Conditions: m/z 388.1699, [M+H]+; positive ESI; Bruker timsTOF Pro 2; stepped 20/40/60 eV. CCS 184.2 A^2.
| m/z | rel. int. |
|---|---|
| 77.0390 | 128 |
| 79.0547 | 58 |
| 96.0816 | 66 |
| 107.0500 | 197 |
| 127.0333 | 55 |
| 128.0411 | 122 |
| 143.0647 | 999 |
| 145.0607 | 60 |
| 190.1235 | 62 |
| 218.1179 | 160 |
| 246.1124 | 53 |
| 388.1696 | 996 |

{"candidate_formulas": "C20H25N3O3S (+2.5 ppm), C14H27F2N3O5S (-3.4 ppm), C12H29N5O5S2 (+4.2 ppm), C12H24ClF2N7O3 (+7.5 ppm); 95 CHNOPSFCl formulas within 10 ppm", "formula": "C20H25N3O3S", "smiles": "CC(C)c1csc(NC(=O)C2CCN(C(=O)COc3ccccc3)CC2)n1"}
